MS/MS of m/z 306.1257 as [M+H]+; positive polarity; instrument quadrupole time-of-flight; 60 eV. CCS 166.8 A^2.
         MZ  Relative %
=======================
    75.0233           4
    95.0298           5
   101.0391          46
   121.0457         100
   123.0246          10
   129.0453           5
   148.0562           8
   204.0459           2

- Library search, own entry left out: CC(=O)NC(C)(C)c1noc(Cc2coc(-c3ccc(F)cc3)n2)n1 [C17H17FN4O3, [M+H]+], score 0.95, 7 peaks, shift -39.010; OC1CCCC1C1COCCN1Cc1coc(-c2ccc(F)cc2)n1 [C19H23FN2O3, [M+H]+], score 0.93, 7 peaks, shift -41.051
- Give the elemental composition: C15H16FN3O3
- Key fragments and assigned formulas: 148.0562 C9H7FN+, 95.0298 C6H4F+, 75.0233 C6H3+
- Write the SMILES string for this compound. CCN(CC(N)=O)C(=O)Cc1coc(-c2ccc(F)cc2)n1
- Identify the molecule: 2-{N-ethyl-2-[2-(4-fluorophenyl)-1,3-oxazol-4-yl]acetamido}acetamide
